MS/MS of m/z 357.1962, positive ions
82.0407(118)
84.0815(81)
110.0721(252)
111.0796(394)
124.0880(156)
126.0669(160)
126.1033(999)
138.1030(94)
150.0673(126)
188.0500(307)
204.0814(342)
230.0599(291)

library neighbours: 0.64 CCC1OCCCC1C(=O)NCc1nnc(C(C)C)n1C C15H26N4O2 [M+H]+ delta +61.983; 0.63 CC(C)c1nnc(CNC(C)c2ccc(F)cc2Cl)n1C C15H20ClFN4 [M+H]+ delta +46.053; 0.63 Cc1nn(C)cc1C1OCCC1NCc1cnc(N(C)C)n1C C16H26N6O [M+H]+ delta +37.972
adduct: [M+H]+
candidate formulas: C16H28N4O3S (+2.0 ppm), C21H25FN2O2 (-3.0 ppm), C19H24F4N2 (+3.8 ppm); 48 CHNOPSFCl formulas within 10 ppm
formula: C16H28N4O3S
precursor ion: C16H29N4O3S+
fragments: 126.1033 C6H12N3+, 111.0796 C7H11O+, 110.0721 C5H8N3+
groups: amide, sulfone, long alkyl chain
name: N-cyclooctyl-2-{[4-methyl-5-(propan-2-yl)-4H-1,2,4-triazol-3-yl]sulfonyl}acetamide
smiles: CC(C)c1nnc(S(=O)(=O)CC(=O)NC2CCCCCCC2)n1C
instrument: Bruker timsTOF Pro 2
collision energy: 60 eV
ccs: 190.0
